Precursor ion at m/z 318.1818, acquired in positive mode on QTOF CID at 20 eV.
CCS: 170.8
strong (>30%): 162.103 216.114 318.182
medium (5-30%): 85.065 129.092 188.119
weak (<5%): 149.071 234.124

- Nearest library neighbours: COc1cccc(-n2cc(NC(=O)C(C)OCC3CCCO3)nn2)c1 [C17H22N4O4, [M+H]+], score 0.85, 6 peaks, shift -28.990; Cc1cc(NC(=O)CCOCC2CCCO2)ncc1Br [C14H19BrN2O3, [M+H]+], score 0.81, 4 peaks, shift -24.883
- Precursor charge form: [M+H]+
- Neutral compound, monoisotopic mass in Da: 317.1739
- Formula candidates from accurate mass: C9H25ClFN7O2 (+0.9 ppm), C17H23N3O3 (+1.8 ppm), C15H25F2N3S (+2.5 ppm); 22 CHNOPSFCl formulas within 10 ppm
- Best-fit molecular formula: C17H23N3O3
- Main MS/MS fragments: 216.114 C12H14N3O+, 188.119 C11H14N3+, 162.103 C9H12N3+, 129.092 C7H13O2+, 85.065 C5H9O+
- Candidate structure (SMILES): CC(OCC1CCCO1)C(=O)N(C)c1nc2ccccc2n1C
